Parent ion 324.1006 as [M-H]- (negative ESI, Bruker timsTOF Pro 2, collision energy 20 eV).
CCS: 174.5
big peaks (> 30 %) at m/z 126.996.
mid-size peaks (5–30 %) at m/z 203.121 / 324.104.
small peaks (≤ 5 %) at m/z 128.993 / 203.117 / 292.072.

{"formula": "C16H20ClNO4", "smiles": "c1cc(OCC(=O)NC2(C(=O)OC)CCCCC2)ccc1Cl"}
